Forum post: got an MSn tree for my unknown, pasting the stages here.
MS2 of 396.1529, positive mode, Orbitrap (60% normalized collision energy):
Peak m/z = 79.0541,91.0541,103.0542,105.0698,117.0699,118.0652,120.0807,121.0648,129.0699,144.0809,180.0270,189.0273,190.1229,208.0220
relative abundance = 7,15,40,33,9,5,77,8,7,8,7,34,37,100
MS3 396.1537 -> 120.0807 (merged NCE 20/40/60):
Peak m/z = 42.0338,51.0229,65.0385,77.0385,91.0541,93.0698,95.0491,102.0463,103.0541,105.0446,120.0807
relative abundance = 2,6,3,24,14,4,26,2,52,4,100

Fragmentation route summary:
C19H21F3N3O3+ -(C11H11F3N2O3)-> C8H10N+
Which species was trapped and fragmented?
[M+H]+
Neutral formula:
C19H20F3N3O3
SMILES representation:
O=C(NC(CN1CCOCC1)c1ccccc1)c1cc(C(F)(F)F)c[nH]c1=O
